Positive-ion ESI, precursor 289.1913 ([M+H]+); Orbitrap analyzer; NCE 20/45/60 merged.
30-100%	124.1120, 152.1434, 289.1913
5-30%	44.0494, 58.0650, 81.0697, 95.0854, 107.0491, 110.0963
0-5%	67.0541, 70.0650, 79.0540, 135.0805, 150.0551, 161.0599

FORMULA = C17H24N2O2
SMILES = NC(=O)c1ccc(OCCCN2CC3CCCC3C2)cc1
